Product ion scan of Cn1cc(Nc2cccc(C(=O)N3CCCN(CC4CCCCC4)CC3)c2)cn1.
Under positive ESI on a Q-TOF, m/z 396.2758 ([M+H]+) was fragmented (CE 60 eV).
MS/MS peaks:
> 104.050=0.21
> 131.061=0.17
> 145.077=0.45
> 155.061=1.00
> 157.065=0.46
> 171.080=0.17
> 172.088=0.89
> 200.082=0.29
